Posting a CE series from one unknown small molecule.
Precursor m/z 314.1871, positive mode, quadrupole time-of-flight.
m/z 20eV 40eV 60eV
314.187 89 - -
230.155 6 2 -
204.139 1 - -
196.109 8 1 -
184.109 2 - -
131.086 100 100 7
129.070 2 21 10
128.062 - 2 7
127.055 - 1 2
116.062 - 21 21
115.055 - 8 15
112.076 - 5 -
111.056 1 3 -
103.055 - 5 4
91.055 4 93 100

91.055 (C7H7+) becomes the base peak at high energy, while 131.086 (C10H11+) holds that role at low energy.
- Determine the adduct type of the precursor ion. [M+H]+
- Which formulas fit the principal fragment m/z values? 131.086 C10H11+, 129.070 C10H9+, 116.062 C9H8+, 115.055 C9H7+, 91.055 C7H7+
- Based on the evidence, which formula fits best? C18H23N3O2
- Report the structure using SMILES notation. Cc1nnc(C2CN(CCC=Cc3ccccc3)CC(C)O2)o1
- Give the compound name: (2R,6R)-2-methyl-6-(5-methyl-1,3,4-oxadiazol-2-yl)-4-(4-phenylbut-3-en-1-yl)morpholine
